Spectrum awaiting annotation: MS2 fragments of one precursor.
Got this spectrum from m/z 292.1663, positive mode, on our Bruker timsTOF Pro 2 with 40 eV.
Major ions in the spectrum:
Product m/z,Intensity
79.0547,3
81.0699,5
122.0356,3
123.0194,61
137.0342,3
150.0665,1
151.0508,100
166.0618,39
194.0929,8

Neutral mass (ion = [M+H]+): 292.1663 - 1.0073 = 291.1590 Da.
A 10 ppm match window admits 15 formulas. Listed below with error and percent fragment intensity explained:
C8H21N9OS +0.2 ppm, 70%
C15H21N3O3 +2.5 ppm, 100%
C13H26NO4P -3.2 ppm, 99%
C14H26ClNO3 -3.8 ppm, 97%
C10H22ClN7O +5.5 ppm, 98%
m/z 137.0342 unexplained by C13H26NO4P; explained by C15H21N3O3 as C6H5N2O2+.
C15H21N3O3 (+2.5 ppm, RDBE 7) gives the best fit to the product ions.
Assigned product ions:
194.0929 C9H12N3O2+, loss of C6H10O
166.0618 C7H8N3O2+, loss of C8H14O
151.0508 C7H7N2O2+, loss of C8H15NO
123.0194 C5H3N2O2+, loss of C10H19NO
81.0699 C6H9+, loss of C9H13N3O3
Give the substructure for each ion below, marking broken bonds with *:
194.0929 *CCN(*)C(=O)c1cnn2c1OCCC2
166.0618 *N(*)C(=O)c1cnn2c1OCCC2
151.0508 *C(=O)c1cnn2c1OCCC2
81.0699 *CC1(*)CCCC1
Match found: C15H21N3O3 / O=C(c1cnn2c1OCCC2)N1CCOCC12CCCC2
